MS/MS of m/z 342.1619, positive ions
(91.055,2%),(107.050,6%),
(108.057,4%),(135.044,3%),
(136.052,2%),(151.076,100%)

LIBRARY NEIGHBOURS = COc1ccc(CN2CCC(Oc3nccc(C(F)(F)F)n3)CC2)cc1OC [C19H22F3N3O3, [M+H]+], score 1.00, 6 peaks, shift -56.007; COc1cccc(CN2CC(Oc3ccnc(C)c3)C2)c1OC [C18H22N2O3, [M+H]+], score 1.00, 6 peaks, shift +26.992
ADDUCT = [M+H]+
FORMULA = C19H20FN3O2
SMILES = COc1ccc(CNc2cnn(-c3ccccc3F)c2C)cc1OC
NAME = N-[(3,4-dimethoxyphenyl)methyl]-1-(2-fluorophenyl)-5-methyl-1H-pyrazol-4-amine
INSTRUMENT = Bruker timsTOF Pro 2
COLLISION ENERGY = 40 eV
CCS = 178.3
